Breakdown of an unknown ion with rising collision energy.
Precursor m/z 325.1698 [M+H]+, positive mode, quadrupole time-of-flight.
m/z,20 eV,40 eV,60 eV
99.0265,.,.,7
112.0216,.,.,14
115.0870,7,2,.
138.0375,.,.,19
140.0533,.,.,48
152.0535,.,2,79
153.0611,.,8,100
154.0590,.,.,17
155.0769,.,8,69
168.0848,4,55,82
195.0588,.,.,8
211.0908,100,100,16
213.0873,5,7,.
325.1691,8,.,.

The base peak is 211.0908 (C10H15N2OS+) when the collision energy is low and 153.0611 (C8H11NS+) when it is high.
{"fragments": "211.0908 C10H15N2OS+; 168.0848 C9H14NS+; 155.0769 C8H13NS+; 153.0611 C8H11NS+; 152.0535 C8H10NS+; 140.0533 C7H10NS+; 138.0375 C7H8NS+; 112.0216 C5H6NS+", "formula": "C15H24N4O2S", "smiles": "CC(C)(C)c1csc(CCNC(=O)NCC(=O)NC2CC2)n1"}
